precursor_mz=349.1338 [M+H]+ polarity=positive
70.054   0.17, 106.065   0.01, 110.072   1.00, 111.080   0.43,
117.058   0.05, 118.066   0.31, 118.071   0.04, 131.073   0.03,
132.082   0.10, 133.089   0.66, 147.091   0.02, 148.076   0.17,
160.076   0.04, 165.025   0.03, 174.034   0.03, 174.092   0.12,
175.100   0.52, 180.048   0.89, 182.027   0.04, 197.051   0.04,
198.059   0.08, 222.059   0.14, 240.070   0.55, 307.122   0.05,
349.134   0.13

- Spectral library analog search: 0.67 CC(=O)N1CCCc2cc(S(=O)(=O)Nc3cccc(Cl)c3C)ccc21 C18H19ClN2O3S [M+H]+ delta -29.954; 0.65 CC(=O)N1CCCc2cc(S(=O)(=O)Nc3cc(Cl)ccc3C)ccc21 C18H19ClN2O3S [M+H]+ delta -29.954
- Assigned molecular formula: C16H20N4O3S
- Proposed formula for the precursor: C16H21N4O3S+
- Assign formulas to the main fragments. 180.048 C9H10NOS+; 133.089 C9H11N+; 110.072 C5H8N3+
- Best-matching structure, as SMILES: [nH]1nc(C)c(NS(=O)(=O)c2ccc3c(c2)CC(C)N3C(C)=O)c1C
- Name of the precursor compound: 1-acetyl-N-(3,5-dimethyl-1H-pyrazol-4-yl)-2-methyl-2,3-dihydro-1H-indole-5-sulfonamide
- MS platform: Bruker timsTOF Pro 2
- CE: 40 eV
- CCS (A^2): 189.0
